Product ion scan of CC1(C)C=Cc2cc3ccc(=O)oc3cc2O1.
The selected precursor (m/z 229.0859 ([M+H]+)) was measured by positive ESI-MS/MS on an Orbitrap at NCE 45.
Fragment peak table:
strong (>30%): 211.076 213.055 214.063 229.086
medium (5-30%): 131.049 155.085 185.060 186.067
